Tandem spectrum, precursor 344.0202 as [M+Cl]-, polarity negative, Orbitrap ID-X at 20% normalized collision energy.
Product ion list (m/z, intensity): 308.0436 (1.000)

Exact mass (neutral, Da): 309.0507. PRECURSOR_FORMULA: C9H10ClF3N5O2S-. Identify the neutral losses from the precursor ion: ClH (hydrogen chloride) to 308.0436. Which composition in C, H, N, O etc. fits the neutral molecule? C9H10F3N5O2S. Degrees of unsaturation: 6. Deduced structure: Cn1cc(S(=O)(=O)Nc2cn(C)nc2C(F)(F)F)cn1.
